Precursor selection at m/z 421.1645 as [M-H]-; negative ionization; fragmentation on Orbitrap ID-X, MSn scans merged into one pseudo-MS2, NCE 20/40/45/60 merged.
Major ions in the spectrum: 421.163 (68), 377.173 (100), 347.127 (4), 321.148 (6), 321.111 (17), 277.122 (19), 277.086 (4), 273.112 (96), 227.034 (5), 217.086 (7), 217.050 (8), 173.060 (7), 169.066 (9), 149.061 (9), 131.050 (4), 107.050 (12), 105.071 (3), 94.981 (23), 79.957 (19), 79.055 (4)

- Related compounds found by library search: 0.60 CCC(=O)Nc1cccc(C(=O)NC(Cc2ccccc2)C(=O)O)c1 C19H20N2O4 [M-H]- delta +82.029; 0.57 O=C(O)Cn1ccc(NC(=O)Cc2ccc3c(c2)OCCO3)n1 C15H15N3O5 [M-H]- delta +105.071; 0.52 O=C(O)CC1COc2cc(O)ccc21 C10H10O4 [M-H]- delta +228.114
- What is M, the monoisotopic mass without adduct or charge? 422.1729
- Write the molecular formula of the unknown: C25H26O6
- Which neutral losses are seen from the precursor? CO2 (carbon dioxide) to 377.173
- How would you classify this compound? 1-benzopyrans
- Resolved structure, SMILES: CC1Oc2c(c(O)c3c(c2C(CC(=O)O)c2ccccc2)OC(C)(C)C=C3)C(=O)C1C
- Exam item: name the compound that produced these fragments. 3-[(7S,8S)-5-hydroxy-2,2,7,8-tetramethyl-6-oxo-7,8-dihydropyrano[3,2-g]chromen-10-yl]-3-phenylpropanoic acid
